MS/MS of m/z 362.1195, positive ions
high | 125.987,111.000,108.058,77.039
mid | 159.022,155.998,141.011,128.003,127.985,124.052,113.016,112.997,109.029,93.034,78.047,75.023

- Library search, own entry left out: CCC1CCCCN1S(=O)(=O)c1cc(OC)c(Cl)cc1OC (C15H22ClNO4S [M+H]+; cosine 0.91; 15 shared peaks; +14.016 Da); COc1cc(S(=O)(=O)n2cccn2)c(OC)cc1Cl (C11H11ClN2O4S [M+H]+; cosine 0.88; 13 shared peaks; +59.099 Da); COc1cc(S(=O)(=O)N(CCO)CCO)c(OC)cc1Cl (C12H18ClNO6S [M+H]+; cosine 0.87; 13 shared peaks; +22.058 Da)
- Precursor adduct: [M+H]+
- Candidate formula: C16H24ClNO4S
- Any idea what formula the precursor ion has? C16H25ClNO4S+
- Label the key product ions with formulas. 159.022 C7H8ClO2+, 141.011 C7H6ClO+, 111.000 C6H4Cl+, 78.047 C6H6+, 77.039 C6H5+
- Groups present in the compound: methoxy, sulfonamide, benzene ring, aryl chloride
- Putative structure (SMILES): CCN(C1CCCCC1)S(=O)(=O)c1cc(OC)c(Cl)cc1OC
- MS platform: Bruker timsTOF Pro 2
- Collision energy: 60 eV
- CCS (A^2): 200.2
